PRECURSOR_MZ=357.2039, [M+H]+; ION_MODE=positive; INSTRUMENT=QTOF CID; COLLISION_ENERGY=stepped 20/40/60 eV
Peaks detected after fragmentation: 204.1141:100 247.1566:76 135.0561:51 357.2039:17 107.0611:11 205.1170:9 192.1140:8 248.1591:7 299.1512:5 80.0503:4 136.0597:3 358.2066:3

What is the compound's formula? C18H24N6O2. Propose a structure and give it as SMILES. Cc1ncc(C(=O)N2CCCN(Cc3noc(C4CC4)n3)CC2)c(C)n1.
